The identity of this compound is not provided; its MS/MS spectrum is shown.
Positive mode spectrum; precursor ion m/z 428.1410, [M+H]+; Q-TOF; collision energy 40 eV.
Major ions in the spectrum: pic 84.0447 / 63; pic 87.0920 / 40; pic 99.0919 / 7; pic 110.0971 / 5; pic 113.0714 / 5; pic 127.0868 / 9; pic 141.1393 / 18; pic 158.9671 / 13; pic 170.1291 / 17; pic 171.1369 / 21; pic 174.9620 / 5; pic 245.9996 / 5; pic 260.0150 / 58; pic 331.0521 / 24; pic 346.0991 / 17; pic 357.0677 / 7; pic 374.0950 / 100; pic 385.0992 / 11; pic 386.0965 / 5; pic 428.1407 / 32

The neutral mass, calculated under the [M+H]+ assumption, is 428.1410 - 1.0073 = 427.1337 Da.
Mass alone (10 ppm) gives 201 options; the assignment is C19H26ClN3O4S, error +1.1 ppm, RDBE 8.
My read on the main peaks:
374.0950 C15H21ClN3O4S+, loss of C4H6
331.0521 C13H16ClN2O4S+, loss of C6H11N
260.0150 C10H11ClNO3S+, loss of C9H16N2O
170.1291 C8H16N3O+, loss of C11H11ClO3S
141.1393 C8H17N2+, loss of C11H10ClNO4S
87.0920 C4H11N2+, loss of C15H16ClNO4S
84.0447 C4H6NO+, loss of C15H21ClN2O3S
Proposed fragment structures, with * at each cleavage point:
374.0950 *N1CCN(C(=O)C2CN(S(=O)(=O)c3ccccc3Cl)CCO2)CC1
260.0150 *C1CN(S(=O)(=O)c2ccccc2Cl)CCO1
141.1393 *N1CCN(CC2CC2)CC1
87.0920 *N1CCN(*)CC1
Hit: 4-(2-chlorobenzenesulfonyl)-2-[4-(cyclopropylmethyl)piperazine-1-carbonyl]morpholine, C19H26ClN3O4S, O=C(C1CN(S(=O)(=O)c2ccccc2Cl)CCO1)N1CCN(CC2CC2)CC1
